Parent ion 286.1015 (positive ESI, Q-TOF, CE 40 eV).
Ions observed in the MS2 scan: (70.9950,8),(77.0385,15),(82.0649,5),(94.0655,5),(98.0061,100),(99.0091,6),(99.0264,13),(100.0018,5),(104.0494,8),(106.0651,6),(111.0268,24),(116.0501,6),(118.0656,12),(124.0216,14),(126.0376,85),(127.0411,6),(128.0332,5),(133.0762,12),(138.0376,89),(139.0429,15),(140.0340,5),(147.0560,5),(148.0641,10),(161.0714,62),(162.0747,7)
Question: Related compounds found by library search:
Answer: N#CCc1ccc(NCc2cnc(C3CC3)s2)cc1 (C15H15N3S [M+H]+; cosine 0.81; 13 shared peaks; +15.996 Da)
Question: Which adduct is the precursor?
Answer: [M+H]+
Question: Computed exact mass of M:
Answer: 285.0936
Question: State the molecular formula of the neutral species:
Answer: C15H15N3OS
Question: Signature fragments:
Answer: 77.0385 = phenyl
Question: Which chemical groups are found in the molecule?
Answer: lactam; aniline nitrogen; benzene ring; thiazole
Question: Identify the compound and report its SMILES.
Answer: O=C1NCc2c(NCc3scnc3C3CC3)cccc21
